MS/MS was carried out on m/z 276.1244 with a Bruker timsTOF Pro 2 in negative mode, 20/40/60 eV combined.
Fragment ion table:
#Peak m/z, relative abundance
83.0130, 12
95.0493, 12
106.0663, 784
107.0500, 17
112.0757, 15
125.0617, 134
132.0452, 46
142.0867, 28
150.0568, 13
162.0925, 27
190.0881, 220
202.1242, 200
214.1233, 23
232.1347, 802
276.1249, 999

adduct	[M-H]-
formula	C15H19NO4
smiles	Cc1ccc(C(=O)O)cc1NC(=O)CCC1CCCO1
